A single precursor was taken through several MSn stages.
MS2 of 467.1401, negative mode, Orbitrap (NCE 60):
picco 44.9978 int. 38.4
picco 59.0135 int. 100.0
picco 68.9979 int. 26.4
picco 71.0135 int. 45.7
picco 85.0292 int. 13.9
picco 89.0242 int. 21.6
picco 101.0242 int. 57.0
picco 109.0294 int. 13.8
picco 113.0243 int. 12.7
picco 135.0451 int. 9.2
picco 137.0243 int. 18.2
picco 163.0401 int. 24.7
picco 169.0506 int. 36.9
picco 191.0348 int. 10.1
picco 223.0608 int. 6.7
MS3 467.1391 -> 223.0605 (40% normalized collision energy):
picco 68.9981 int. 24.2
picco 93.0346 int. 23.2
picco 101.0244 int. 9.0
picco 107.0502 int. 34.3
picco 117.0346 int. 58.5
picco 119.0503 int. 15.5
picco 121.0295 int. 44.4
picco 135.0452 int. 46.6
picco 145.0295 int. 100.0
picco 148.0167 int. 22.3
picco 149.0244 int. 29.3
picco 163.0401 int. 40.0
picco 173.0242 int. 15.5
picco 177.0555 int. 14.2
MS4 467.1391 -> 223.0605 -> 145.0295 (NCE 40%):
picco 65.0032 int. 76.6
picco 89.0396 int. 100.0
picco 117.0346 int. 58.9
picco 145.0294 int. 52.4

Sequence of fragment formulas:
C18H27O14- -(C7H16O9)-> C11H11O5- -(C2H6O3)-> C9H5O2-
Anyone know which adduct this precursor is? [M+HCOO]-
Chemical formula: C17H26O12
State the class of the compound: Terpene glycosides
Substance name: Lamiide
SMILES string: COC(=O)C1=COC(OC2OC(CO)C(O)C(O)C2O)C2C1(O)CC(O)C2(C)O
Anyone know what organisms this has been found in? Phyla dulcis, Phlomis linearis, Phlomis aurea, Penstemon strictus and others
